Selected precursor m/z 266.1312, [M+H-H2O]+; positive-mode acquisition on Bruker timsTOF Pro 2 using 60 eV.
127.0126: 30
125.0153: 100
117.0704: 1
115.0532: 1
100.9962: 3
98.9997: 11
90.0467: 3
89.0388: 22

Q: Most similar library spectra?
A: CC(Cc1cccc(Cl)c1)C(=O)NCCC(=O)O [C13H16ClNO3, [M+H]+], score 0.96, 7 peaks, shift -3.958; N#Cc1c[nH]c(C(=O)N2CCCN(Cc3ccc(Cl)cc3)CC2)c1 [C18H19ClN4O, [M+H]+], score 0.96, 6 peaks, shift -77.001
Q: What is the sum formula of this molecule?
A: C15H22ClNO2
Q: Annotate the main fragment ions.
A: 125.0153 C7H6Cl+; 90.0467 C7H6+; 89.0388 C7H5+
Q: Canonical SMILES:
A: CC(Cc1cccc(Cl)c1)C(=O)NCC(C)(C)CO
Q: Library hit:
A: 3-(3-chlorophenyl)-N-(3-hydroxy-2,2-dimethylpropyl)-2-methylpropanamide
